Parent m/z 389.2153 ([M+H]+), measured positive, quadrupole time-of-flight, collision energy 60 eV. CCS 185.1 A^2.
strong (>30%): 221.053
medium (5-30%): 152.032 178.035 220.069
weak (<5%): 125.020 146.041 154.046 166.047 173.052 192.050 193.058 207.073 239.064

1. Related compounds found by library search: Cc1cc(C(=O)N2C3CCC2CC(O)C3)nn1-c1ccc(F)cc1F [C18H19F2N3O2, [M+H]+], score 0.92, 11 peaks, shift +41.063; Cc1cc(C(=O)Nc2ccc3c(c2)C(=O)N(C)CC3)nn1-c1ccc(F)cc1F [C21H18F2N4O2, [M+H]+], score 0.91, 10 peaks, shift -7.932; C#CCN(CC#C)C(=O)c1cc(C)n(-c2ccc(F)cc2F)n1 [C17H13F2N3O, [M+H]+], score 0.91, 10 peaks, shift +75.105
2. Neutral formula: C21H26F2N4O
3. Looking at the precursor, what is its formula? C21H27F2N4O+
4. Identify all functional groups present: amide, tertiary amine, benzene ring, pyrazole, aryl fluoride
5. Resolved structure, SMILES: Cc1cc(C(=O)N2CCCN(C3CCCC3)CC2)nn1-c1ccc(F)cc1F
6. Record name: 1-cyclopentyl-4-[1-(2,4-difluorophenyl)-5-methyl-1H-pyrazole-3-carbonyl]-1,4-diazepane
